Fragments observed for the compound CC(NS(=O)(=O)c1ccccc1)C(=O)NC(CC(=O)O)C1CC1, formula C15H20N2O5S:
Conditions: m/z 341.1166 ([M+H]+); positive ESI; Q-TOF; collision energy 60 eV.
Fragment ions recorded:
mass=65.039;height=2 = C5H5+
mass=67.055;height=5 = C5H7+
mass=70.065;height=6 = C4H8N+
mass=71.050;height=10 = C4H7O+
mass=77.039;height=100 = C6H5+
mass=95.050;height=2 = C6H7O+
mass=141.002;height=10 = C6H5O2S+
CCS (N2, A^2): 176.0
